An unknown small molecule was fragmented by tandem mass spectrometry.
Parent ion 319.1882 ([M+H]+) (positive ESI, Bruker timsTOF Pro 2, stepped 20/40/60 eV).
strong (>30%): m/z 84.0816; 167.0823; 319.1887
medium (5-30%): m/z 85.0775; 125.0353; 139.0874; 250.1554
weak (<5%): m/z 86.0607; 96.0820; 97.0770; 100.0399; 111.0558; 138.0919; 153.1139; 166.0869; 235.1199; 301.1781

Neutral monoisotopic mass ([M+H]+): 319.1882 - 1.0073 = 318.1809 Da
For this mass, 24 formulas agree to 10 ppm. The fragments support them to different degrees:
C15H22N6O2 +1.6 ppm, 100%
C12H23FN6O3 -2.0 ppm, 100%
C13H27N4O3P -3.6 ppm, 88%
C10H23ClN10 +4.3 ppm, 86%
C12H26N6O2S -9.0 ppm, 98%
Result: C15H22N6O2 (+1.6 ppm, RDBE 8). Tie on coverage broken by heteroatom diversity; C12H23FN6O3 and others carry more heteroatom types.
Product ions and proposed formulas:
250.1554 C13H20N3O2+, loss of C2H3N3
167.0823 C8H11N2O2+, loss of C7H12N4
139.0874 C7H11N2O+, loss of C8H12N4O
85.0775 C4H9N2+, loss of C11H14N4O2
84.0816 C5H10N+, loss of C10H13N5O2; tetrahydropyridinium (piperidine type)
Substructure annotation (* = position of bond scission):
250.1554 *C1CCCN(C(=O)CCc2nc(CCC)no2)C1
167.0823 *C(=O)CCc1nc(CCC)no1
139.0874 *CCc1nc(CCC)no1
84.0816 *C1CCCN(*)C1
What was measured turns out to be CCCc1noc(CCC(=O)N2CCCC(n3cncn3)C2)n1, i.e. C15H22N6O2.
Some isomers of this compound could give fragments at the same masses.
